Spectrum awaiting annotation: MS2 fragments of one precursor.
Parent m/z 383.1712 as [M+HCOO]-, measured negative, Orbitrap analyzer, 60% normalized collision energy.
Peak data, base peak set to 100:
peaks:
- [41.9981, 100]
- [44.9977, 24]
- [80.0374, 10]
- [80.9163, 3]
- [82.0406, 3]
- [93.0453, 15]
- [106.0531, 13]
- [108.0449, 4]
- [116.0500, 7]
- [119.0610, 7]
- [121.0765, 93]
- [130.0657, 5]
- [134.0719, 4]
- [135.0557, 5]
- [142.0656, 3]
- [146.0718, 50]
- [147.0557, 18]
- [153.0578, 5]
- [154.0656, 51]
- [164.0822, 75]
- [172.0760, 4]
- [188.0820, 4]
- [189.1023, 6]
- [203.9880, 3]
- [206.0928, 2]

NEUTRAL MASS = 338.1743
FORMULA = C19H22N4O2
SMILES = O=C(NC(CO)Cc1c[nH]c2ccccc12)C1CCc2nccn2C1
